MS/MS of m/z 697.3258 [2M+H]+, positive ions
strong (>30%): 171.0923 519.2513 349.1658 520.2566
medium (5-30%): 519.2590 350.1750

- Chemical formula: C20H20N4O2
- Annotated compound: 3-[4-({[5-(3-methylphenyl)-1H-pyrazol-4-yl]methyl}amino)phenyl]-1,3-oxazolidin-2-one
- Structure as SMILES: c1cc(N2CCOC2=O)ccc1NCc1cn[nH]c1-c1cccc(C)c1
- Instrument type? Bruker timsTOF Pro 2
- Energy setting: 20 eV
- Collision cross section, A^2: 262.6
